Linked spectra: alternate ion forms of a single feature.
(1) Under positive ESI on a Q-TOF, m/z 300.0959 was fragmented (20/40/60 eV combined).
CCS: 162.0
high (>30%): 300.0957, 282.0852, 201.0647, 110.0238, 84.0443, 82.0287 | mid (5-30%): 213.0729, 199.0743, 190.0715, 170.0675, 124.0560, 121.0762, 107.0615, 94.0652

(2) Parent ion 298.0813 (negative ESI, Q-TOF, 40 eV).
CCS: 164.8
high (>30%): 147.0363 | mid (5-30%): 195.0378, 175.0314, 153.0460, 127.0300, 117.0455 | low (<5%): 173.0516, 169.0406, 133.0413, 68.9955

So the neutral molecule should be 299.0886 from 300.0959 as [M+H]+, 299.0886 from 298.0813 as [M-H]-.
Neutral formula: C13H12F3N3O2. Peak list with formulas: from the [M+H]+ precursor, 282.0852 C13H11F3N3O+; 201.0647 C11H9N2O2+; 110.0238 C5H4NO2+; 84.0443 C4H6NO+; 82.0287 C4H4NO+. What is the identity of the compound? 3-methyl-N-{2-[(2,2,2-trifluoroethyl)amino]phenyl}-1,2-oxazole-5-carboxamide. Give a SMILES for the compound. Cc1cc(C(=O)Nc2ccccc2NCC(F)(F)F)on1.
